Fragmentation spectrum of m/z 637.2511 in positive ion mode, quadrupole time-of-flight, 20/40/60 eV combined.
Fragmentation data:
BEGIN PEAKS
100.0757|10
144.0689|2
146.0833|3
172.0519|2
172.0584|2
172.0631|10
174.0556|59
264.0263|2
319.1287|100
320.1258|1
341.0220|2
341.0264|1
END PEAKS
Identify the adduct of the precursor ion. [2M+H]+. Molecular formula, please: C16H18N2O5. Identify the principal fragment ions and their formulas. 319.1287 C16H19N2O5+, 174.0556 C10H8NO2+, 172.0631 C10H8N2O+, 100.0757 C5H10NO+. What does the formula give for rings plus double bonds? 9. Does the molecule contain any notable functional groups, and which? carboxylic acid, amide, methoxy, benzene ring, indole, pyrrolidine. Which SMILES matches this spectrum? COc1ccc2[nH]c(C(=O)N3CCC(OC)(C(=O)O)C3)cc2c1.
